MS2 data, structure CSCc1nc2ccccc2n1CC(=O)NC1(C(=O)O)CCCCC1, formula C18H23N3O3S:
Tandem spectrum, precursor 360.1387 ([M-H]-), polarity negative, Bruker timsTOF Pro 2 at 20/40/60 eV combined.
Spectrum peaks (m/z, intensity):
130.0540;0.07 [C8H6N2-] / 131.0618;0.08 [C8H7N2-] / 142.0875;0.88 [C7H12NO2-]
143.0611;0.03 [C9H7N2-] / 145.0771;0.05 [C9H9N2-] / 161.0175;0.17 [C8H5N2S-]
170.0482;0.03 [C10H6N2O-] / 171.0562;0.06 [C10H7N2O-] / 176.0408;0.13
177.0482;0.05 [C9H9N2S-] / 217.0436;0.05 [C11H9N2OS-] / 270.1612;0.06 [C16H20N3O-]
301.1246;0.03 / 316.1480;0.07 [C17H22N3OS-] / 360.1387;1.00 [C18H22N3O3S-]
